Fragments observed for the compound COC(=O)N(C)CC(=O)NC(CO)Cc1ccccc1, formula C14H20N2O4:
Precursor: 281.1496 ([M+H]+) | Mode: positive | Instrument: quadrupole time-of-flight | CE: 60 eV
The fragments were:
65.0391 ... 6, 91.0549 ... 100, 102.0553 ... 33, 105.0681 ... 9, 115.0553 ... 82, 116.0520 ... 13, 117.0587 ... 11, 117.0688 ... 14
